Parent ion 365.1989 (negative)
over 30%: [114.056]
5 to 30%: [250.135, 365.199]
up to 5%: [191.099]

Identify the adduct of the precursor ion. [M-H]-
Provide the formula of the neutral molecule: C18H27FN4O3
Which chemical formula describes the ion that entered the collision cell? C18H26FN4O3-
Can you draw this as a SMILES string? CC(=O)N1CCCN(c2ccc(F)cc2NC(=O)NC(C)(C)CO)CC1
Instrument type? Orbitrap ID-X
Energy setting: NCE 15%
